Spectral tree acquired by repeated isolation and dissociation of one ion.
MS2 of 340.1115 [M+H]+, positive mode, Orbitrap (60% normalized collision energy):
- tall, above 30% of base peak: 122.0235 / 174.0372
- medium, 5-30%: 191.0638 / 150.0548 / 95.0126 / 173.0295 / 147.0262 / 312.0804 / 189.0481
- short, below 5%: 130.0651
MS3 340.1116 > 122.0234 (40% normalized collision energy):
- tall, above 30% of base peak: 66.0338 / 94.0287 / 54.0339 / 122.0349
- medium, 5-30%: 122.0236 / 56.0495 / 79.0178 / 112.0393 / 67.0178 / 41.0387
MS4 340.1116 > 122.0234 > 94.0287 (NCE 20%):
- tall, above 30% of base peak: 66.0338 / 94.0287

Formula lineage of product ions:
C18H18N3O2S+ -(C12H14N2S)-> C6H4NO2+ -(CO)-> C5H4NO+
Question: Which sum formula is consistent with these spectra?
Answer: C18H17N3O2S
Question: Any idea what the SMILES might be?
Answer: c1ncc(-c2cccs2)cc1CNC(=O)c1ccc(OCC)nc1
